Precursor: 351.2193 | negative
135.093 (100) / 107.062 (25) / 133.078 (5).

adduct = [M-H]-
formula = C21H28N4O
groups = amide; tertiary amine; benzene ring; piperidine; pyrazole
smiles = C1CCC(NC(=O)Cc2n[nH]c3c2CCCC3)CN1Cc1ccccc1
instrument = Bruker timsTOF Pro 2
collision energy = 40 eV
ccs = 190.3
